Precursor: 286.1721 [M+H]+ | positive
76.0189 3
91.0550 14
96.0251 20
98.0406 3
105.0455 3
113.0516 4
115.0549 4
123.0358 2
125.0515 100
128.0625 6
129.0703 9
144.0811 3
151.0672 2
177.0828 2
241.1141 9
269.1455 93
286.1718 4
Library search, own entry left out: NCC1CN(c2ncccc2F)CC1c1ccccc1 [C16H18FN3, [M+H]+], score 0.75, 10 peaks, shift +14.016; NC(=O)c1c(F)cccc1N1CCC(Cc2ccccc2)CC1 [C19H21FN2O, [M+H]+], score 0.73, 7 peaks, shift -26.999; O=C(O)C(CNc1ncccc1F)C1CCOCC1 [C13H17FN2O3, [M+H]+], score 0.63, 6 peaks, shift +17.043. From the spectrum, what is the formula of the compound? C17H20FN3. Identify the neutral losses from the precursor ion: H3N (ammonia) to 269.1455. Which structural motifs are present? primary amine, benzene ring, pyridine, piperidine, aryl fluoride. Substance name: 1-[1-(3-fluoropyridin-2-yl)-4-phenylpiperidin-4-yl]methanamine. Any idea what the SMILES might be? NCC1(c2ccccc2)CCN(c2ncccc2F)CC1. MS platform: Bruker timsTOF Pro 2. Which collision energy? stepped 20/40/60 eV. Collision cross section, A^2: 164.0.
